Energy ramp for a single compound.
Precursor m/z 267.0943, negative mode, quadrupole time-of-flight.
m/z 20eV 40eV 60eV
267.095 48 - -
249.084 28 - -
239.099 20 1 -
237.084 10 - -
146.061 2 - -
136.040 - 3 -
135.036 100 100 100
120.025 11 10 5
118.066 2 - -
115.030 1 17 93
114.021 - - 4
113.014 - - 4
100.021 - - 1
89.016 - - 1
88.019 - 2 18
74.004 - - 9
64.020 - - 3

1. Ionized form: [M-H]-
2. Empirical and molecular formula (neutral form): C16H13FN2O
3. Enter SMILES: N#Cc1c(F)cccc1NC1c2ccccc2CC1O
